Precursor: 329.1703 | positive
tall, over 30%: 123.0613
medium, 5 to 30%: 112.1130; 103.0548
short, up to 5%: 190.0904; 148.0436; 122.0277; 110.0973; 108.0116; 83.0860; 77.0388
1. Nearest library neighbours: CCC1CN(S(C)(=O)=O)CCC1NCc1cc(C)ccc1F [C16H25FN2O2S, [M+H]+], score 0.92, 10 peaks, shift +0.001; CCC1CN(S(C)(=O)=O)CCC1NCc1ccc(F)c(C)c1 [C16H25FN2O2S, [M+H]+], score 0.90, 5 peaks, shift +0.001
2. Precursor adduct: [M+H]+
3. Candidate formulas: C14H30FO3PS (-2.2 ppm), C16H25FN2O2S (+2.9 ppm), C9H22F2N8OS (+7.6 ppm); 41 CHNOPSFCl formulas within 10 ppm
4. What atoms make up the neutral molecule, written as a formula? C16H25FN2O2S
5. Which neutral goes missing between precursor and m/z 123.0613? C8H18N2O2S
6. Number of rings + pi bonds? 5
7. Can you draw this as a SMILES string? CCC1CN(S(C)(=O)=O)CCC1NCc1ccc(C)c(F)c1
8. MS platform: Bruker timsTOF Pro 2
9. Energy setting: 40 eV
10. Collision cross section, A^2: 174.2
